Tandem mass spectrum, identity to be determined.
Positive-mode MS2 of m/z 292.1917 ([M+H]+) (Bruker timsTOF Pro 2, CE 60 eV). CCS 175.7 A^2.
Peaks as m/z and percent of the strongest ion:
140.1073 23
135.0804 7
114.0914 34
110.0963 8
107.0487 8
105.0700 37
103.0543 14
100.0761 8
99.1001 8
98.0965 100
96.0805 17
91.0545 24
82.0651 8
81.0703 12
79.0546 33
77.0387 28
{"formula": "C17H25NO3", "smiles": "Cc1ccc(OCC(=O)N2CC(C)CC(CO)C2)cc1C"}
